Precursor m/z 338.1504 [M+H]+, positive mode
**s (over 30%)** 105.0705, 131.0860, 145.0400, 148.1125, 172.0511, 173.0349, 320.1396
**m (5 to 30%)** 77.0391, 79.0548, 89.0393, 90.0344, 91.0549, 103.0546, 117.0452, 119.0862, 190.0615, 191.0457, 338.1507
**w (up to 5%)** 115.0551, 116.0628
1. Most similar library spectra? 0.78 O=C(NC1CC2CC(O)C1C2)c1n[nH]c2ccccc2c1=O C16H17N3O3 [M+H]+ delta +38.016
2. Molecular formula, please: C19H19N3O3
3. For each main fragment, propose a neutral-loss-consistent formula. 320.1396 C19H18N3O2+; 145.0400 C8H5N2O+; 105.0705 C8H9+
4. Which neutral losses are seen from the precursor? H2O (water) to 320.1396
5. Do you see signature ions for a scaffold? 91.0549 = benzyl/tropylium, 77.0391 = phenyl
6. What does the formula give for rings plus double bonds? 12
7. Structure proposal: Cc1cccc(CC(CO)NC(=O)c2n[nH]c3ccccc3c2=O)c1
8. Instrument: Bruker timsTOF Pro 2
9. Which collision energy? stepped 20/40/60 eV
10. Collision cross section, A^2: 180.2
